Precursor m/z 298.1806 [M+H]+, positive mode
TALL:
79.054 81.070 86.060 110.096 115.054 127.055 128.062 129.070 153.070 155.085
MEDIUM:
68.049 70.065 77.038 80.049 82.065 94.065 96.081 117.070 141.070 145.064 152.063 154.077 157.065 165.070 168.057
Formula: C19H23NO2
Fragments: 129.070 C10H9+; 128.062 C10H8+; 127.055 C10H7+
Rdbe: 9
Smiles: OC(COc1cccc2ccccc12)CN1CCC2CC2C1
Instrument: Bruker timsTOF Pro 2
Collision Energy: 60 eV
Ccs: 169.3
